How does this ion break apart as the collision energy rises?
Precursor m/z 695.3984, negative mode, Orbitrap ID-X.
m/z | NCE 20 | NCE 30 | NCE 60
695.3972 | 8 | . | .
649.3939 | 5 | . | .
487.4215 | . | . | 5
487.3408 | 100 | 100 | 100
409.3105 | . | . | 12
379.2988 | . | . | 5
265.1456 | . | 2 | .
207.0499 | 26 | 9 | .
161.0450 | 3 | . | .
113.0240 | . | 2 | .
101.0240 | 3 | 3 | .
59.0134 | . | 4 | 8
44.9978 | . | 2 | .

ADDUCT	[M+HCOO]-
FORMULA	C36H58O10
NP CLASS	Terpenoids; Triterpenoids; Oleanane triterpenoids
SMILES	CC12CCC3C(C)(CO)C(O)C(O)CC3(C)C1CC=C1C3CC(C)(C)CCC3(C(=O)OC3OC(CO)C(O)C(O)C3O)CCC12C
NAME	Arjunglucoside II
REPORTED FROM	Combretum quadrangulare, Terminalia engleri, Terminalia chebula, among others
